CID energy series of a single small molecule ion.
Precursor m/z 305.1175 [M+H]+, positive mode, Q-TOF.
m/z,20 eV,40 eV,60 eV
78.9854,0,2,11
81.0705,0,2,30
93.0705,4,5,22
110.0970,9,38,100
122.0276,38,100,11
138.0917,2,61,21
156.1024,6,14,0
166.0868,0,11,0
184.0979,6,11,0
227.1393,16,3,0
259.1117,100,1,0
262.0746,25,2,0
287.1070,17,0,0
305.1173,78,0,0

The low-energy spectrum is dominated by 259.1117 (C11H19N2O3S+), the high-energy spectrum by 110.0970 (C7H12N+).
Exercise: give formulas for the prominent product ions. 287.1070 C12H19N2O4S+; 262.0746 C10H16NO5S+; 259.1117 C11H19N2O3S+; 227.1393 C11H19N2O3+; 184.0979 C9H14NO3+; 166.0868 C9H12NO2+; 156.1024 C8H14NO2+; 138.0917 C8H12NO+
Which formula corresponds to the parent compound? C12H20N2O5S
Best-matching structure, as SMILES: CN(CC(=O)N1CC2CCCC2(C(=O)O)C1)S(C)(=O)=O
